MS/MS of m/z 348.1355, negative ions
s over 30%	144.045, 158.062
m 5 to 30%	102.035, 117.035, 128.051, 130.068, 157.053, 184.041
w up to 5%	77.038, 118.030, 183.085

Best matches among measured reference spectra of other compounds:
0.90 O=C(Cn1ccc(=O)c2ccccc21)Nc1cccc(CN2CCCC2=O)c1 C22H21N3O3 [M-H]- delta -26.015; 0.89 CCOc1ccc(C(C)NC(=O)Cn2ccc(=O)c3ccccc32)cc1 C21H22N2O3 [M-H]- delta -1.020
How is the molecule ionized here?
[M-H]-
Neutral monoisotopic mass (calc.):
349.1426
Molecular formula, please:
C20H19N3O3
Fragment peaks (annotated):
184.041 C11H6NO2-; 158.062 C10H8NO-; 157.053 C10H7NO-; 144.045 C9H6NO-; 130.068 C9H8N-; 128.051 C9H6N-; 117.035 C8H5O-; 102.035 C7H4N-
Precursor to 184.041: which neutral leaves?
C9H12N2O
Groups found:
amide; benzene ring; pyridine
Which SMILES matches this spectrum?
CN(C)C(=O)c1cccc(NC(=O)Cn2ccc(=O)c3ccccc32)c1
Instrument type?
Bruker timsTOF Pro 2
Energy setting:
40 eV
CCS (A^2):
199.6
